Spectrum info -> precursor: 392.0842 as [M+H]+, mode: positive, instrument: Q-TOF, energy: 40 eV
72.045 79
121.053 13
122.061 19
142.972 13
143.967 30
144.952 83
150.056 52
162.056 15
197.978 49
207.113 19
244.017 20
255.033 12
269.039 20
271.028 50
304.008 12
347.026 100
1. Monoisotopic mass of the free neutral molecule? 391.0757
2. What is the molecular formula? C18H18ClN3O3S
3. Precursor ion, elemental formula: C18H19ClN3O3S+
4. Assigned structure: c1(C(=O)N(C)C)ccc(OC)c(NCc2cnoc2-c2ccc(Cl)s2)c1
